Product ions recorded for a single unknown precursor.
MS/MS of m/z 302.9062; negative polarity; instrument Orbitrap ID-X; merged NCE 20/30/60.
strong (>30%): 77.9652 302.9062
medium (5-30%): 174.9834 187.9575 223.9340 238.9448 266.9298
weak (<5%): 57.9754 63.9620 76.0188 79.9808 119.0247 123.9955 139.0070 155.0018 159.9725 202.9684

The [M-H]- assignment implies a neutral mass of 302.9062 + 1.0073 = 303.9135 Da.
10 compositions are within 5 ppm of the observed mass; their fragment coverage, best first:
C6H6Cl2N2O4S2 -3.7 ppm, 99%
C6H3Cl2FN2O5S +3.6 ppm, 49%
C8H2ClF4O2PS -1.0 ppm, 1%
C7H7Cl2O5PS +1.9 ppm, 1%
Best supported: C6H6Cl2N2O4S2, mass error -3.7 ppm, RDBE 4.
Taking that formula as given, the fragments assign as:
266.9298 C6H4ClN2O4S2-, loss of hydrogen chloride (ClH)
223.9340 C6H4Cl2NO2S-, loss of HNO2S
187.9575 C6H3ClNO2S-, loss of ClH2NO2S
77.9652 NO2S-, loss of C6H5Cl2NO2S
Ontology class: Benzenesulfonamides
Record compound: dichlorphenamide [C6H6Cl2N2O4S2] NS(=O)(=O)c1cc(Cl)c(Cl)c(S(N)(=O)=O)c1
